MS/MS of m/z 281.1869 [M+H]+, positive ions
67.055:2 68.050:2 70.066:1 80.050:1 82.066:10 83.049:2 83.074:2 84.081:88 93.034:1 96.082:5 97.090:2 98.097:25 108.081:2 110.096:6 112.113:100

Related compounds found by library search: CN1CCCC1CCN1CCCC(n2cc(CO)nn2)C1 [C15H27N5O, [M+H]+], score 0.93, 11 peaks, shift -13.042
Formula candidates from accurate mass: C15H24N2O3 (+3.3 ppm), C13H26F2N2S (+4.1 ppm), C10H25ClN6O (+6.4 ppm), C9H25N6O2P (+7.0 ppm), C15H27ClF2 (+9.6 ppm); 14 CHNOPSFCl formulas within 10 ppm
Give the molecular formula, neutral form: C15H24N2O3
PRECURSOR_FORMULA: C15H25N2O3+
2D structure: CCN1CCCC1CN(C)C(=O)C1(C(=O)O)CC=CC1
Instrument: Bruker timsTOF Pro 2
Collision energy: 60 eV
Collision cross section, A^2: 160.8
